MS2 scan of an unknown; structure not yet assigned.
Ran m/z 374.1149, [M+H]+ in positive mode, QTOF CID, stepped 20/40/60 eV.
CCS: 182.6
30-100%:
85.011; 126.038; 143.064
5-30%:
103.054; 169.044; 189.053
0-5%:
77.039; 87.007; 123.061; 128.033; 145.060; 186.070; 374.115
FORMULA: C16H18F3N3O2S
SMILES: N(Cc1nc(C)sc1C)C(=O)NC(C)c1ccc(OC(F)(F)F)cc1
